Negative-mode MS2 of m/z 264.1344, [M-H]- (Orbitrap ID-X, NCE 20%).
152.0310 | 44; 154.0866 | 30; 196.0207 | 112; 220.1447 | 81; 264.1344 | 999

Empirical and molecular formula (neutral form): C13H19N3O3. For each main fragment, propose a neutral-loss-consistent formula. 220.1447 C12H18N3O-, 154.0866 C8H12NO2-. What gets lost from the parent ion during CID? CO2 (carbon dioxide) to 220.1447. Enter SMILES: Cn1cc(C2C(C(=O)O)CC(=O)N2C(C)(C)C)cn1. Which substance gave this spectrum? 1-tert-butyl-2-(1-methyl-1H-pyrazol-4-yl)-5-oxopyrrolidine-3-carboxylic acid.
